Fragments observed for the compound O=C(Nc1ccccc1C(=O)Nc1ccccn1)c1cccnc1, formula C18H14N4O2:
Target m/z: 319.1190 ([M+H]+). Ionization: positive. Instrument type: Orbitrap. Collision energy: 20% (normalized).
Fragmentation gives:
[95.0602|82, 225.0658|100, 301.1083|13, 319.1185|2]
